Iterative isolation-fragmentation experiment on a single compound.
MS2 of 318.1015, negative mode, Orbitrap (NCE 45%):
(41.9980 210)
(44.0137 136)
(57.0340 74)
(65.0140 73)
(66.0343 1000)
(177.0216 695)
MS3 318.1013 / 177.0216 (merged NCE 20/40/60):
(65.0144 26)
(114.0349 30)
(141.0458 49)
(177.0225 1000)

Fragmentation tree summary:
C16H17ClN3O2-, minus C7H11NO2 gives C9H6ClN2-
Ionized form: [M-H]-. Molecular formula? C16H18ClN3O2. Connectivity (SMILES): C1COCC(C)CN1C(=O)c1cc(-c2ccccc2Cl)n[nH]1.
